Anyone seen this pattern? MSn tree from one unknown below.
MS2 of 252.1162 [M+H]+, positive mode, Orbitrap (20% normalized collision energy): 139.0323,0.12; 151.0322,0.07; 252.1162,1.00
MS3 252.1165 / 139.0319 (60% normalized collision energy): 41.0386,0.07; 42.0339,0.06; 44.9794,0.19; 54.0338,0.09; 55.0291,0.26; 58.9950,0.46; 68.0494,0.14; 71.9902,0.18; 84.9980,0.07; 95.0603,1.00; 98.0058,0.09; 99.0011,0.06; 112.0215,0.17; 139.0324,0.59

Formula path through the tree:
C12H18N3OS+, minus C6H11NO gives C6H7N2S+
Q: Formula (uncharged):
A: C12H17N3OS
Q: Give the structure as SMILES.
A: Cc1nc2sccn2c1CNC1CCOCC1
Q: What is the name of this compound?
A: N-({6-methylimidazo[2,1-b][1,3]thiazol-5-yl}methyl)oxan-4-amine
